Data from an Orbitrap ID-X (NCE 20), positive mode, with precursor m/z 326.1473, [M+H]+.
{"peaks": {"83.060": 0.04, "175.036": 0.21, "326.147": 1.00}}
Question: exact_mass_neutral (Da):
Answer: 325.1402
Question: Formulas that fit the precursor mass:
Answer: C16H18F3N3O (-0.5 ppm), C10H20FN5O6 (+0.8 ppm), C18H22ClF2N (-2.6 ppm), C19H17F2N3 (+3.0 ppm); 20 CHNOPSFCl formulas within 5 ppm
Question: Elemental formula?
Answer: C16H18F3N3O
Question: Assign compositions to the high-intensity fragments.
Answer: 175.036 C8H6F3O+; 83.060 C4H7N2+
Question: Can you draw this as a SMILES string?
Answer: Cc1nccn1CC1CN(Cc2ccc(OC(F)(F)F)cc2)C1
